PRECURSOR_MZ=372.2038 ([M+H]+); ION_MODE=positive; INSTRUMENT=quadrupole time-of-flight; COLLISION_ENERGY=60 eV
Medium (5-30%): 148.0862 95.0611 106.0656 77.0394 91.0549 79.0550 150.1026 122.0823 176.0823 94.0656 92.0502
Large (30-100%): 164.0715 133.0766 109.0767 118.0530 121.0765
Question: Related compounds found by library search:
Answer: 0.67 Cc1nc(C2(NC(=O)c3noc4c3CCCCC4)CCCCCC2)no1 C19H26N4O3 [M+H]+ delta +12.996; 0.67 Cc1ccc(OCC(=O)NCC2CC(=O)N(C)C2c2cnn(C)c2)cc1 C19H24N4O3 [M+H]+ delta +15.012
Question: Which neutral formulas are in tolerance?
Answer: C19H25N5O3 (+2.1 ppm), C16H32ClF2N3S (-2.2 ppm), C17H27F2N5S (+2.7 ppm), C14H26ClN9O (+4.4 ppm); 50 CHNOPSFCl formulas within 10 ppm
Question: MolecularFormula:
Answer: C19H25N5O3
Question: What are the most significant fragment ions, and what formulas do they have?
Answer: 164.0715 C9H10NO2+, 148.0862 C8H10N3+, 133.0766 C8H9N2+, 121.0765 C7H9N2+, 118.0530 C7H6N2+, 109.0767 C6H9N2+, 106.0656 C7H8N+, 95.0611 C5H7N2+
Question: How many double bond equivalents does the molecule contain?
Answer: 10
Question: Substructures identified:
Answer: amide, pyrrolidine, pyrazole
Question: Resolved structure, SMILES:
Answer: CC(=O)NC1CN(C(=O)c2noc3c2CCCCC3)CC1c1ccnn1C
